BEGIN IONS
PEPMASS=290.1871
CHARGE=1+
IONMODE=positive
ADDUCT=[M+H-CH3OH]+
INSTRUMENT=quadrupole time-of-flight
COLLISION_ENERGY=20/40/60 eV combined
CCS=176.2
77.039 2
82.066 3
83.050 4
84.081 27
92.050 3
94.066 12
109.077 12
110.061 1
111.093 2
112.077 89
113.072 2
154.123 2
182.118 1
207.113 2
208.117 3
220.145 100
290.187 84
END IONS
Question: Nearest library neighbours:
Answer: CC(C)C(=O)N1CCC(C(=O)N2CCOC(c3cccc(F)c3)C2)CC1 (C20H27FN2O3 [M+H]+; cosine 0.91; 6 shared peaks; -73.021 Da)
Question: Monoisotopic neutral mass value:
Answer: 321.2052
Question: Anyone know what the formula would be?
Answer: C17H27N3O3
Question: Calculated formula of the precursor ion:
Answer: C16H24N3O2+
Question: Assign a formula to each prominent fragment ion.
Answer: 220.145 C12H18N3O+; 112.077 C6H10NO+; 109.077 C6H9N2+; 94.066 C6H8N+; 84.081 C5H10N+
Question: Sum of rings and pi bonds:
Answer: 6
Question: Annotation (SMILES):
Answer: CCCC(=O)N1CCC(c2nc(C(C)(OC)C3CC3)no2)CC1
